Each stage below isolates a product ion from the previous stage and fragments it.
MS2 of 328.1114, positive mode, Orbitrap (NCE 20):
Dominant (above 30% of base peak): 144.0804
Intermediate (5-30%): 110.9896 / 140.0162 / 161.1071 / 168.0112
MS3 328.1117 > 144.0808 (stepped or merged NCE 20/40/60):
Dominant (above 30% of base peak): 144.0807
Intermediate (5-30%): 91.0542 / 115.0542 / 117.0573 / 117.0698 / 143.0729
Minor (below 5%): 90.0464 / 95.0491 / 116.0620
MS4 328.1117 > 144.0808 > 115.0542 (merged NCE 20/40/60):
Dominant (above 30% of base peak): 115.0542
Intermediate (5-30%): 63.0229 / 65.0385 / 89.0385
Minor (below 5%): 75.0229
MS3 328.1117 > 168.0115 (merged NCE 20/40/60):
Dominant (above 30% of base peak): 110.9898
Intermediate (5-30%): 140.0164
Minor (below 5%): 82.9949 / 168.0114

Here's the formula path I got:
C17H18N3O2S+ -(C7H8N2O2S)-> C10H10N+ -(CH3N)-> C9H7+
C17H18N3O2S+ -(C10H12N2)-> C7H6NO2S+
Adduct: [M+H]+
Formula: C17H17N3O2S
Smiles: O=C(CNC(=O)c1cccs1)NCCc1c[nH]c2ccccc12
